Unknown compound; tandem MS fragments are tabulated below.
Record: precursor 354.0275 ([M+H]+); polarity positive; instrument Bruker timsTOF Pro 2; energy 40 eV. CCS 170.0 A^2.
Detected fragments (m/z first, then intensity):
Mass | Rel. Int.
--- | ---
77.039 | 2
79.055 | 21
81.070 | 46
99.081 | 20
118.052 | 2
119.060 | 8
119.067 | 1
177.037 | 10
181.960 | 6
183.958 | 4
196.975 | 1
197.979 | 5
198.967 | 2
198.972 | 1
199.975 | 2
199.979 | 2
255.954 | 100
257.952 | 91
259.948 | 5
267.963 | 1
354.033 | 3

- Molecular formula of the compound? C14H16BrN3OS
- What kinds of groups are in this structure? thioether, benzene ring, aryl bromide
- Structure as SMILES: Brc1ccccc1-c1nnc(SCC2CCCCO2)[nH]1
- Title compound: 3-(2-bromophenyl)-5-{[(oxan-2-yl)methyl]sulfanyl}-4H-1,2,4-triazole
